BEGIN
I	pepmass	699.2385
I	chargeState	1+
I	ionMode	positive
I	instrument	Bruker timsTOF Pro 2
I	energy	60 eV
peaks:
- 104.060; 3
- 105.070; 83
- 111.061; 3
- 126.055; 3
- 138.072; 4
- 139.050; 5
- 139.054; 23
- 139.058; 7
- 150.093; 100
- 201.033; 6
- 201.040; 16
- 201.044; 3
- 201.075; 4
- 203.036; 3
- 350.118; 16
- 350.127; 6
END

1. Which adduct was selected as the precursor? [2M+H]+
2. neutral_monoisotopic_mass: 349.1148
3. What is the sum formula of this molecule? C18H20FNO3S
4. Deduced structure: c1(CC(=O)NC(C)c2ccc(S(C)(=O)=O)c(F)c2)cccc(C)c1
5. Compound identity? N-[1-(3-fluoro-4-methanesulfonylphenyl)ethyl]-2-(3-methylphenyl)acetamide
